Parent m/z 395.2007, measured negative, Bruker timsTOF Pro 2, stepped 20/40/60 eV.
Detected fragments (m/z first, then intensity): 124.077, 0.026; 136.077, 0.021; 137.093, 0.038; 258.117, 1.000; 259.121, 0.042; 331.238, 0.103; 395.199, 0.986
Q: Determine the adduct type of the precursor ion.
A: [M-H]-
Q: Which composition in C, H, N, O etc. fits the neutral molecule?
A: C20H32N2O4S
Q: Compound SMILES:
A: CC1(C)CN(S(=O)(=O)Cc2cc(C(C)(C)C)on2)CC2(CC3CCC2C3)O1
